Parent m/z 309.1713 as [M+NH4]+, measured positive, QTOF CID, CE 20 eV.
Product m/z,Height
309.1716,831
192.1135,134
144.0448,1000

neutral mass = 291.1383
formula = C15H18FN3O2
smiles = CC(C)N(CC(N)=O)Cc1ccc(-c2ncco2)cc1F
name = 2-({[2-fluoro-4-(1,3-oxazol-2-yl)phenyl]methyl}(propan-2-yl)amino)acetamide
